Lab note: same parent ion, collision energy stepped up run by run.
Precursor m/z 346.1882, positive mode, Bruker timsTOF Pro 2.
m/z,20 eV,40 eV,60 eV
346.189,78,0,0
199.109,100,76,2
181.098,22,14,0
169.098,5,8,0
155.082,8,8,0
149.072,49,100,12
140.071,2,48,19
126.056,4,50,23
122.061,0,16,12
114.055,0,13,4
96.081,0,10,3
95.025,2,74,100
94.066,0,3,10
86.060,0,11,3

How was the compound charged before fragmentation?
[M+H]+
Fragment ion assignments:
181.098 C9H13N2O2+; 149.072 C8H9N2O+; 140.071 C7H10NO2+; 126.056 C6H8NO2+; 122.061 C7H8NO+; 114.055 C5H8NO2+; 95.025 C4H3N2O+; 86.060 C4H8NO+
Top-ranked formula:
C17H23N5O3
Molecule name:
1-{1-[1-(cyclopropylmethyl)-1H-pyrazole-4-carbonyl]azetidin-3-yl}-N-methyl-5-oxopyrrolidine-3-carboxamide
Structure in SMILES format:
O=C(NC)C1CC(=O)N(C2CN(C(=O)c3cnn(CC4CC4)c3)C2)C1
